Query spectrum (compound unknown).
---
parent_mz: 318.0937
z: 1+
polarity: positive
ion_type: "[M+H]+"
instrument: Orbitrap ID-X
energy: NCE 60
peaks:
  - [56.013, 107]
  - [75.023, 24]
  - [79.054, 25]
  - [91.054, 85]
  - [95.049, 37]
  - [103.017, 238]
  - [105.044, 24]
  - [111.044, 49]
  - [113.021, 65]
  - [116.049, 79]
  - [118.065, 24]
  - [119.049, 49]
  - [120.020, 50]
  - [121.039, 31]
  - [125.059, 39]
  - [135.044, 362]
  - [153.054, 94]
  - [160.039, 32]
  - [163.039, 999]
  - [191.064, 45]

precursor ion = C14H15F3NO4+
fragments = 163.039 C9H7O3+, 135.044 C8H7O2+, 120.020 C7H4O2+, 116.049 C8H6N+, 113.021 C3H4F3O+, 103.017 C7H3O+, 91.054 C7H7+, 56.013 C2H2NO+
formula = C14H14F3NO4
rdbe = 7
smiles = c1cc(C(=O)N2CC(OCC(F)(F)F)C2)ccc1C(=O)OC
